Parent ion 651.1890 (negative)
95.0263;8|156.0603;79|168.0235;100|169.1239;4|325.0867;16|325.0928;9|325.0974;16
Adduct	[2M-H]-
Neutral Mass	326.0984
Formula	C12H18N6OS2
Fragments	168.0235 C6H6N3OS-, 156.0603 C6H10N3S-
Rdbe	7
Smiles	CNc1nc(CNC(=O)Nc2nnc(C(C)(C)C)s2)cs1
Instrument	Bruker timsTOF Pro 2
Collision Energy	40 eV
Ccs	236.8
